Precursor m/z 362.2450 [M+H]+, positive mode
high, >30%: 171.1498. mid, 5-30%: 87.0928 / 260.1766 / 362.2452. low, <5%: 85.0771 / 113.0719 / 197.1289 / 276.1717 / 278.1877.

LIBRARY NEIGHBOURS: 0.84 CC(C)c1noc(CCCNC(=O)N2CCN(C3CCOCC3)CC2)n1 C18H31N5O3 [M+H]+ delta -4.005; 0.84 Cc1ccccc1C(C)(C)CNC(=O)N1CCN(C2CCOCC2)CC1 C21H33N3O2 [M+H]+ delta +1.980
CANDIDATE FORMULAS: C17H32FN3O4 (+0.1 ppm), C20H31N3O3 (+3.3 ppm), C15H31F4N3O2 (+6.9 ppm); 20 CHNOPSFCl formulas within 10 ppm
FORMULA: C20H31N3O3
FRAGMENTS: 260.1766 C15H22N3O+, 171.1498 C9H19N2O+, 87.0928 C4H11N2+
RDBE: 7
SMILES: COc1cccc(CCCNC(=O)N2CCN(C(=O)C(C)(C)C)CC2)c1
INSTRUMENT: Bruker timsTOF Pro 2
COLLISION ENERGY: 20 eV
CCS: 183.1
